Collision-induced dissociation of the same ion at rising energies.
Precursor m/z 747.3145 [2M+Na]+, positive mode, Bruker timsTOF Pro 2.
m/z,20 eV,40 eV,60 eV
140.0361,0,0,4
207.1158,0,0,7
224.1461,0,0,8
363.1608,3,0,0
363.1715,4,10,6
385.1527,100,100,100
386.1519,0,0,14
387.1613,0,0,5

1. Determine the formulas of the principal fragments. 385.1527 C22H22N2NaO3+
2. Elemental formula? C22H22N2O3
3. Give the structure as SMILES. O=C1CC(CC(=O)N2CCc3ccccc3C2Cc2ccccc2)C(=O)N1
4. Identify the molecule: 3-[2-(1-benzyl-1,2,3,4-tetrahydroisoquinolin-2-yl)-2-oxoethyl]pyrrolidine-2,5-dione
